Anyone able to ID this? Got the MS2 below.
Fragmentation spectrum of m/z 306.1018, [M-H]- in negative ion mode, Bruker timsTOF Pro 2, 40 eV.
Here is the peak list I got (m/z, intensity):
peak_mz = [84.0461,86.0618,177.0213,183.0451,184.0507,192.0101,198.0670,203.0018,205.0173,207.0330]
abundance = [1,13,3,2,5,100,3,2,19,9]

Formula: C15H18ClN3O2
Smiles: COc1ccc2ncc(Cl)c(NCC(C)(C)C(N)=O)c2c1
